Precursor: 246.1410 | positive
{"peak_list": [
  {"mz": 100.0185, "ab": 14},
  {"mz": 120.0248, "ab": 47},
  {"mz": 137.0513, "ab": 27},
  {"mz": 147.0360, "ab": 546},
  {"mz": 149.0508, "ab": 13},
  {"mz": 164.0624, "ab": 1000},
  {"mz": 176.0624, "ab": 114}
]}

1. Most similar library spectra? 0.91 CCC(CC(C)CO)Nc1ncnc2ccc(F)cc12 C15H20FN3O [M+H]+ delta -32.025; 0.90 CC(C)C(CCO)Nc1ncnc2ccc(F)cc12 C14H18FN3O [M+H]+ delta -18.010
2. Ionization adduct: [M+H]+
3. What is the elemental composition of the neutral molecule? C14H16FN3
4. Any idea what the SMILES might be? CCC(Nc1ncnc2ccc(F)cc12)C1CC1
5. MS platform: Bruker timsTOF Pro 2
6. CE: 40 eV
